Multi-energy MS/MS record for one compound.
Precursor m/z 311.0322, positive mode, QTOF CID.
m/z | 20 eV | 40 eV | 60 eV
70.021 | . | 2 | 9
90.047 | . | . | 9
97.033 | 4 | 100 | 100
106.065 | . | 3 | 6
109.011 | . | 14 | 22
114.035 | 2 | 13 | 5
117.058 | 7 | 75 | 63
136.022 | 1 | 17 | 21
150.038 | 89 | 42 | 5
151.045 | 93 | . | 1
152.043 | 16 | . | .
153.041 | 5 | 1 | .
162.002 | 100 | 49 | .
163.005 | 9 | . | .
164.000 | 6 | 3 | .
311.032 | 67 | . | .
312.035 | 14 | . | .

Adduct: [M+H]+. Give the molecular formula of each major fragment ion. 162.002 C5H5FNO2S+; 151.045 C8H9NS+; 150.038 C8H8NS+; 136.022 C7H6NS+. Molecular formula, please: C13H11FN2O2S2. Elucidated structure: O=S(=O)(c1cncc(F)c1)N1CCSc2ccccc21. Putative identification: 4-[(5-fluoropyridin-3-yl)sulfonyl]-3,4-dihydro-2H-1,4-benzothiazine.
